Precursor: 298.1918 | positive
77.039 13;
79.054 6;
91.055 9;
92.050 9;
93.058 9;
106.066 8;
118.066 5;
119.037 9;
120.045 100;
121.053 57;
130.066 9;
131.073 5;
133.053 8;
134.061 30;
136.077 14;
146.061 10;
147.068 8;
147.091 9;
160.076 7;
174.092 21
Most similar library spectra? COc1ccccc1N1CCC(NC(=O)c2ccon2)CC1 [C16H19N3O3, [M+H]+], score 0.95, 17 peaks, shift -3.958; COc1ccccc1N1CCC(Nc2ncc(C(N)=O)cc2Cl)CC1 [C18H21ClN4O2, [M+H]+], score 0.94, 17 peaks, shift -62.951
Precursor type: [M+H]+
What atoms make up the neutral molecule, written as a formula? C18H23N3O
Candidate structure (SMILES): c1(C)ccnc(NC2CCN(c3ccccc3OC)CC2)c1
Which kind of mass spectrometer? Bruker timsTOF Pro 2
Collision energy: 60 eV
Collision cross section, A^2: 167.6
